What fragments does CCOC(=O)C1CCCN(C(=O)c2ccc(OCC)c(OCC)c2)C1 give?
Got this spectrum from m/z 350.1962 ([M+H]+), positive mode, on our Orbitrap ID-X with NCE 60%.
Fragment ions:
• 81.033 (2) = C5H5O+
• 127.039 (3) = C6H7O3+
• 137.023 (100) = C7H5O3+
• 165.054 (83) = C9H9O3+
• 193.086 (16) = C11H13O3+
